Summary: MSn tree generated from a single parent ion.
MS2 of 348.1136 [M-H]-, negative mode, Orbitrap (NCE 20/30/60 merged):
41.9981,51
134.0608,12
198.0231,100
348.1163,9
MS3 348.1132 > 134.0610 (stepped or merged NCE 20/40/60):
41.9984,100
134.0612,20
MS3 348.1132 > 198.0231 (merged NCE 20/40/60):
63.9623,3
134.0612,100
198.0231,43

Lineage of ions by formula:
C15H18N5O3S- -(C7H10N4O2S)-> C8H8NO-
C15H18N5O3S- -(C7H10N4)-> C8H8NO3S-
Formula: C15H19N5O3S
Smiles: Cc1ccc(S(=O)(=O)N2CCCC2c2nncn2C)cc1C(N)=O
